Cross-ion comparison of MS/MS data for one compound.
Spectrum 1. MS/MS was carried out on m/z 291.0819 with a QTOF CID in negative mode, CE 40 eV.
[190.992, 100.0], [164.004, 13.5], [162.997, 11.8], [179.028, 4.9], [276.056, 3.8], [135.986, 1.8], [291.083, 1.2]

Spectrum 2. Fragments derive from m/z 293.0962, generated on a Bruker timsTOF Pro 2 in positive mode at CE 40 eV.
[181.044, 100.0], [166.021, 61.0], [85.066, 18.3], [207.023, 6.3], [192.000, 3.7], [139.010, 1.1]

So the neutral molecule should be 292.0892 from 291.0819 as [M-H]-; 292.0889 from 293.0962 as [M+H]+.
Formula: C14H16N2O3S
Fragments: from the [M-H]- precursor, 276.056 C13H12N2O3S-; 190.992 C8H3N2O2S-; 179.028 C8H7N2OS-; 164.004 C7H4N2OS-; 162.997 C7H3N2OS-
Smiles: COc1cccc2sc(NC(=O)C3CCCCO3)nc12
Name: N-(4-methoxy-1,3-benzothiazol-2-yl)oxane-2-carboxamide
